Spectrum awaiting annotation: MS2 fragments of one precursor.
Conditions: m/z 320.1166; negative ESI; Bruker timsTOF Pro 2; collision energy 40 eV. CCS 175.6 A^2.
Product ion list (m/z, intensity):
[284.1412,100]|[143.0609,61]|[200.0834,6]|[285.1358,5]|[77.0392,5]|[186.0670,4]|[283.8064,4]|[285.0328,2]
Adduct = [M+Cl]-
Formula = C16H19N3O2
Smiles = O=C(NCC1(O)CCCC1)c1c[nH]c(-c2ccccc2)n1
